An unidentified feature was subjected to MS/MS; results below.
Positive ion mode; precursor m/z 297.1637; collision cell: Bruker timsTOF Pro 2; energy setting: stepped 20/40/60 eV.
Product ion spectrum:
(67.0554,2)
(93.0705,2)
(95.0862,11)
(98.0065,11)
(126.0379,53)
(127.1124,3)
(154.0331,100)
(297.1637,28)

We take [M+H]+, so the intact neutral weighs 297.1637 - 1.0073 = 296.1564 Da.
Candidate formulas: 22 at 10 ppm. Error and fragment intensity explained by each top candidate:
C15H24N2O2S +1.9 ppm, 99%
C20H21FO -4.1 ppm, 9%
C10H25ClN6S +4.8 ppm, 61%
C17H25ClO2 +7.1 ppm, 9%
C8H21FN8OS +7.1 ppm, 44%
Under C15H24N2O2S, m/z 127.1124 reads as C8H15O+; under C10H25ClN6S it has no valid formula.
Most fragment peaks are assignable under C15H24N2O2S, so it is kept (+1.9 ppm, RDBE 5).
Peak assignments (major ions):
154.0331 C7H8NOS+, loss of C8H17NO
126.0379 C6H8NS+, loss of C9H17NO2
98.0065 C4H4NS+, loss of C11H21NO2
95.0862 C7H11+, loss of C8H14N2O2S
Substructure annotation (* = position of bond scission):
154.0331 *C(=O)CCCc1nccs1
126.0379 *CCCc1nccs1
98.0065 *Cc1nccs1
95.0862 *C1CC(*)(C)C1(C)C
Annotated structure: N-(3-methoxy-2,2,3-trimethylcyclobutyl)-4-(1,3-thiazol-2-yl)butanamide (C15H24N2O2S), COC1(C)CC(NC(=O)CCCc2nccs2)C1(C)C
